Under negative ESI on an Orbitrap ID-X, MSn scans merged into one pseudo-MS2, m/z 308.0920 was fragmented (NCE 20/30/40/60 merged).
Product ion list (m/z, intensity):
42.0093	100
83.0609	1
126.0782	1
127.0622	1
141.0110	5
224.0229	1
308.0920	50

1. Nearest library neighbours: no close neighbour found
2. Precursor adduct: [M-H]-
3. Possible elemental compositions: C13H16ClN5O2 (+0.1 ppm), C10H20Cl2F3N3 (+2.1 ppm), C18H15NO4 (-2.7 ppm); 26 CHNOPSFCl formulas within 5 ppm
4. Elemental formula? C13H16ClN5O2
5. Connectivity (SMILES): CCCn1nnnc1NC(=O)COc1ccc(Cl)cc1C
